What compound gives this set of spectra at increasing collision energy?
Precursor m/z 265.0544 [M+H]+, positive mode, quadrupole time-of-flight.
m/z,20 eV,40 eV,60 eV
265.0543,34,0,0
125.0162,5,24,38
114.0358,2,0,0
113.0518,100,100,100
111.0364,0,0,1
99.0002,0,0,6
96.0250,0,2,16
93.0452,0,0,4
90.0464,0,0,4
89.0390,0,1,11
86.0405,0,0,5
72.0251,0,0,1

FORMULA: C13H10ClFN2O
SMILES: N(C(=O)Cc1ccccc1Cl)c1ccncc1F
